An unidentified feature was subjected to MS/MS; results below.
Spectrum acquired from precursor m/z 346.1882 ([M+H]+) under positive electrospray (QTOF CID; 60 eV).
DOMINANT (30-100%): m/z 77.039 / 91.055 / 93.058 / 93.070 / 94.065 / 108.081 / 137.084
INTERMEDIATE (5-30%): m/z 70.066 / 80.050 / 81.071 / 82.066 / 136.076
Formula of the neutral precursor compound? C17H23N5O3. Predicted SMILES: COC1CN(C(=O)c2cc(O)nc(C(C)C)c2)CC1c1cn(C)nn1.
